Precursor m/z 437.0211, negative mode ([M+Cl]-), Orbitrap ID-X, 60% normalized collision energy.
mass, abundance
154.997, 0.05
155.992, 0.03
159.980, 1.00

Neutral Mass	402.0520
Formula	C16H16F2N2O4S2
Precursor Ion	C16H16ClF2N2O4S2-
Fragments	154.997 C7H4FOS-
Smiles	c1(F)cc(SCCNS(=O)(=O)c2ccccc2)cc(F)c1OCC(N)=O
Name	PEPA
